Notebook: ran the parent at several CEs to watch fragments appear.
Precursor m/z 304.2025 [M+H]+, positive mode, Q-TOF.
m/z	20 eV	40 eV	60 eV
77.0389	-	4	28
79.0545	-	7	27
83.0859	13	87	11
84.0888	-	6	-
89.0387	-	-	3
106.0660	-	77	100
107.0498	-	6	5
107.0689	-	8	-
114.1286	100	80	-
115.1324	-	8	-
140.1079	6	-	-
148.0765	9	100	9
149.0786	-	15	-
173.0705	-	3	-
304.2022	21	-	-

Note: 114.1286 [C7H16N+] is the top peak at low CE, replaced by 106.0660 [C7H8N+] once the energy is high.
{"fragments": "148.0765 C9H10NO+, 114.1286 C7H16N+, 106.0660 C7H8N+, 83.0859 C6H11+, 79.0545 C6H7+, 77.0389 C6H5+", "formula": "C17H25N3O2", "smiles": "CC(=O)Nc1cccc(CNC(=O)N(C)CC2CCCC2)c1", "name": "N-[3-({[(cyclopentylmethyl)(methyl)carbamoyl]amino}methyl)phenyl]acetamide"}
